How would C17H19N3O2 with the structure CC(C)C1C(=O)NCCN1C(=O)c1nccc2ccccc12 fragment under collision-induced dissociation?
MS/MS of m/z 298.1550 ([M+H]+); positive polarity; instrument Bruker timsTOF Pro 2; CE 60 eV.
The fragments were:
77.0388;4 (C6H5+)
101.0386;12
128.0499;100 (C9H6N+)
155.0608;15 (C10H7N2+)
